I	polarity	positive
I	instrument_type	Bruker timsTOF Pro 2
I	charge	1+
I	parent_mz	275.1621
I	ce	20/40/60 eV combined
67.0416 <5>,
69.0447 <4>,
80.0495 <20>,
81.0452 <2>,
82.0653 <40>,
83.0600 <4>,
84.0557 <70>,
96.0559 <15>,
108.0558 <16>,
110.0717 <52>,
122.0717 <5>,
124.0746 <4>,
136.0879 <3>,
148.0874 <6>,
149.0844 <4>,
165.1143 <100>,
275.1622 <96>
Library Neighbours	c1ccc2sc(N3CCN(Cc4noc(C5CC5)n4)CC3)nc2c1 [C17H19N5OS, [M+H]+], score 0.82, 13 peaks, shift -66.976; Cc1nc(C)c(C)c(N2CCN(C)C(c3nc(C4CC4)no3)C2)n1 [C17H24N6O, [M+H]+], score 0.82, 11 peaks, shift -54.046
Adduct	[M+H]+
Candidate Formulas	C13H18N6O (+2.2 ppm), C12H22F4O2 (-2.8 ppm), C7H20F2N6O3 (-6.1 ppm); 14 CHNOPSFCl formulas within 10 ppm
Formula	C13H18N6O
Smiles	c1c[nH]c(N2CCN(Cc3noc(C4CC4)n3)CC2)n1
